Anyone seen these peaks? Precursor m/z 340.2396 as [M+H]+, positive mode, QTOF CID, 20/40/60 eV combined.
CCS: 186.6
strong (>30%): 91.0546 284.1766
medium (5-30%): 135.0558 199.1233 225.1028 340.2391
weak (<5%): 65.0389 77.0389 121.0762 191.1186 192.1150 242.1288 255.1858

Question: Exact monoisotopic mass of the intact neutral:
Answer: 339.2311
Question: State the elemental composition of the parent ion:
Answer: C21H30N3O+
Question: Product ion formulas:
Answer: 284.1766 C17H22N3O+; 135.0558 C7H7N2O+; 91.0546 C7H7+
Question: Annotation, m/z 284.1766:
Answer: C17H22N3O+
Question: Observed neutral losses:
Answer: C4H8 (butene) to 284.1766
Question: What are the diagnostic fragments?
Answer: 91.0546 = benzyl/tropylium, 77.0389 = phenyl
Question: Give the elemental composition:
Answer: C21H29N3O
Question: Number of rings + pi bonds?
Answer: 9
Question: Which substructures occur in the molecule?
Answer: amide; benzene ring; pyrazole
Question: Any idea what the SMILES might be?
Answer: CC(C)N(Cc1ccccc1)C(=O)c1cc(C2CC2)n(C(C)(C)C)n1
